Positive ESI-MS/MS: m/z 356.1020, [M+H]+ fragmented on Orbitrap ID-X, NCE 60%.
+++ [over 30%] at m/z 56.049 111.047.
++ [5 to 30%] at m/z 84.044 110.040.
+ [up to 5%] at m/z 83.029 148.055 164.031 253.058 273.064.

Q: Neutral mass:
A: 355.0944
Q: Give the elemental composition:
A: C16H13F4N3O2
Q: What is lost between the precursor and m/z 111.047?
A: C10H8F3N2O2
Q: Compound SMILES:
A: NC1(C(=O)Nc2ccc(Oc3ccc(C(F)(F)F)cn3)c(F)c2)CC1
